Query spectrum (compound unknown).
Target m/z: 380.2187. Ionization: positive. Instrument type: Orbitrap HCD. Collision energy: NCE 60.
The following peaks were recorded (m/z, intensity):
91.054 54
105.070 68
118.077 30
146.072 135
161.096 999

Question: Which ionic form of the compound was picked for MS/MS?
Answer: [M+H]+
Question: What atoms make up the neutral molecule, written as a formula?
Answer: C20H25N7O
Question: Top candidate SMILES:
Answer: Cn1nnc2c(N3CCN(C(=O)c4ccc(C(C)(C)C)cc4)CC3)ncnc21
